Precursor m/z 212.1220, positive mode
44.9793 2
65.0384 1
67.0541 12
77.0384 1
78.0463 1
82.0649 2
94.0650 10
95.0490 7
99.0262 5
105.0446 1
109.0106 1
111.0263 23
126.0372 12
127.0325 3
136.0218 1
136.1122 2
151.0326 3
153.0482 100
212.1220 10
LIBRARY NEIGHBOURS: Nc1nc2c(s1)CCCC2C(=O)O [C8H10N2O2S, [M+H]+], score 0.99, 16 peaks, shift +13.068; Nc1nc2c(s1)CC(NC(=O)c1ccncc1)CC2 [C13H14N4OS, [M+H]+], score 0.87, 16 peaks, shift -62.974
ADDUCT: [M+H]+
CANDIDATE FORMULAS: C10H17N3S (+1.9 ppm), C7H18FN3OS (-3.5 ppm), C9H19ClFNO (+3.8 ppm), C8H19FNO2P (+4.6 ppm)
FORMULA: C10H17N3S
FRAGMENTS: 153.0482 C7H9N2S+; 151.0326 C7H7N2S+; 126.0372 C6H8NS+; 67.0541 C5H7+
RDBE: 4
CLASS: Organic nitrogen compounds > Organonitrogen compounds > Amines
SMILES: CCCNC1CCc2nc(N)sc2C1
INSTRUMENT: Orbitrap ID-X
COLLISION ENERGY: merged NCE 20/30/60
